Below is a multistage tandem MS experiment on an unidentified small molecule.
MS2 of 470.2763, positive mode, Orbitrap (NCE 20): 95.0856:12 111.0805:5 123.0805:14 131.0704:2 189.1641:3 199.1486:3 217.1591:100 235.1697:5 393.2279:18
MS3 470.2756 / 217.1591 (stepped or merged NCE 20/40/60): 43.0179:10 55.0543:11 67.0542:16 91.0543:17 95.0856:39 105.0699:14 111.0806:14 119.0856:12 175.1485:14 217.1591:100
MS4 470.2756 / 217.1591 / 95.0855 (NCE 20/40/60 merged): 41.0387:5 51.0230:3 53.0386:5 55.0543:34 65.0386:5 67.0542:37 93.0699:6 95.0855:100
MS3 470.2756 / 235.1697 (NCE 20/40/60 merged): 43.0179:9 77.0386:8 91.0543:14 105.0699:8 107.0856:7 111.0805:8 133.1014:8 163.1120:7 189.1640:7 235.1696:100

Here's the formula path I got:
C24H40NO8+, minus C9H19NO7 gives C15H21O+, minus C8H10O gives C7H11+
C24H40NO8+, minus C9H17NO6 gives C15H23O2+
PRECURSOR_TYPE: [M+NH4]+. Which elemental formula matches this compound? C24H36O8. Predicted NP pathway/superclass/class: Terpenoids; Sesquiterpenoids. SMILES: C1C(=O)C(=C(C)C)CC2C1(C)CCC(OC(=O)C(C)(O)C(C)OC(C)=O)C2(C)OC(C)=O. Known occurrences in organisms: Laggera tomentosa, Laggera alata.
